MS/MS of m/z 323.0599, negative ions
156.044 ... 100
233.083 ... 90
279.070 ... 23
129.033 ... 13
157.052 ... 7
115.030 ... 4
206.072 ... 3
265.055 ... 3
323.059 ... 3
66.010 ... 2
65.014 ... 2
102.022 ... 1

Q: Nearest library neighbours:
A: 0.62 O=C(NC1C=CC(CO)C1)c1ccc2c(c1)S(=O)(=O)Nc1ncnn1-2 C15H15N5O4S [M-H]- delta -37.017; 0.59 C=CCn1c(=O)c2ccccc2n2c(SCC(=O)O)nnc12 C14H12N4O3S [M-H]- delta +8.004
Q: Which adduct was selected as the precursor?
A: [M-H]-
Q: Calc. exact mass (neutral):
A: 324.0681
Q: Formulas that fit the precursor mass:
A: C14H14FN2O4P (-1.1 ppm), C8H13F5N4O2S (-2.3 ppm), C7H16Cl2F2N6O2 (-2.5 ppm), C16H12N4O2S (-2.8 ppm), C9H14F5N2O3P (+3.0 ppm); 45 CHNOPSFCl formulas within 5 ppm
Q: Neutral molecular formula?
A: C16H12N4O2S
Q: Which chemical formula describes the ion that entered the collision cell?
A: C16H11N4O2S-
Q: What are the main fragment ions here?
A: 279.070 C15H11N4S-; 233.083 C14H9N4-; 156.044 C8H4N4-
Q: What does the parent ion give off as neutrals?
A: CO2 (carbon dioxide) to 279.070
Q: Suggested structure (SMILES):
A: O=C(O)CSc1nnc2n(-c3ccccc3)c3ccccc3n12
Q: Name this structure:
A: [(9-Phenyl-9H-[1,2,4]triazolo[4,3-a]benzimidazol-3-yl)thio]acetic acid
Q: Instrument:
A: Orbitrap ID-X, MSn scans merged into one pseudo-MS2
Q: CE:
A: NCE 15/20/40/60 merged
